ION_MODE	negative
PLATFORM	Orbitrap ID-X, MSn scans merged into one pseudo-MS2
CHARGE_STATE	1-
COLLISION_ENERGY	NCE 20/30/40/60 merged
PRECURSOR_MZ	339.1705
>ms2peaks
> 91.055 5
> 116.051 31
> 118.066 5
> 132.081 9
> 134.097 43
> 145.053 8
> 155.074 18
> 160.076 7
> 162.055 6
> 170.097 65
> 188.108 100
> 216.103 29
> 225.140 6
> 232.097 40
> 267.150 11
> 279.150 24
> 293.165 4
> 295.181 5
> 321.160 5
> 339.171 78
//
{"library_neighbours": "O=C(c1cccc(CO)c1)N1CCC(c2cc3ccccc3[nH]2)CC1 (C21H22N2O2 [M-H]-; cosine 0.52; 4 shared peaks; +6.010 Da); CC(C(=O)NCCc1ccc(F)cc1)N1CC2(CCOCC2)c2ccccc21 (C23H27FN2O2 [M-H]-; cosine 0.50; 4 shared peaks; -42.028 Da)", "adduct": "[M-H]-", "neutral_mass": "340.1787", "candidate_formulas": "C12H28N4O5S (-0.8 ppm), C20H24N2O3 (-2.7 ppm), C18H23F3N2O (+4.5 ppm); 19 CHNOPSFCl formulas within 5 ppm", "formula": "C20H24N2O3", "fragments": "188.108 C12H14NO-; 170.097 C12H12N-; 134.097 C9H12N-", "groups": "carboxylic acid; amide; secondary amine; benzene ring", "smiles": "CCc1cccc(C)c1NC(=O)CC(NCc1ccccc1)C(=O)O"}
